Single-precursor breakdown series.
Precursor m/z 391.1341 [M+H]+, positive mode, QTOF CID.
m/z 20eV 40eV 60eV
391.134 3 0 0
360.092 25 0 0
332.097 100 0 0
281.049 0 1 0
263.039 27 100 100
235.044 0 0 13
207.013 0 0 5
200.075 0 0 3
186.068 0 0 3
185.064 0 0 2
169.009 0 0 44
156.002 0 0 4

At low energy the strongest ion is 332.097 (C17H16ClFN3O+), but at high energy 263.039 (C13H9ClFN2O+) outgrows it.
Q: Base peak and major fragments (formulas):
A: 360.092 C18H16ClFN3O2+; 332.097 C17H16ClFN3O+; 263.039 C13H9ClFN2O+; 235.044 C12H9ClFN2+
Q: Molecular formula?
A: C19H20ClFN4O2
Q: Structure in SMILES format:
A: CNC(=O)C1CCCN1C(=O)c1nn(-c2ccc(Cl)cc2F)c2c1CCC2
